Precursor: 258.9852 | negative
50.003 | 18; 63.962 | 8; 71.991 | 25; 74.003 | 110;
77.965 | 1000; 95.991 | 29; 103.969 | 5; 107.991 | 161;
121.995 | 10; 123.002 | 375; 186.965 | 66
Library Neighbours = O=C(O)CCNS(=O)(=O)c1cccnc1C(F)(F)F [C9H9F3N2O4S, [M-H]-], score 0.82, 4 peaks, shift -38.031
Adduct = [M-H]-
Neutral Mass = 259.9925
Candidate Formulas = C8H8N2O4S2 (-0.3 ppm), C6H10FO6PS (+1.9 ppm), C11H4F4OS (+2.2 ppm); 19 CHNOPSFCl formulas within 5 ppm
Formula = C8H8N2O4S2
Fragments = 186.965 C5H3N2O2S2-, 107.991 C5H2NS-, 77.965 NO2S-
Smiles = N#Cc1sccc1S(=O)(=O)NCCC(=O)O
Name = 3-[(2-Cyanothiophen-3-yl)sulfonylamino]propanoic acid
Instrument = Orbitrap ID-X
Collision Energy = 60% (normalized)
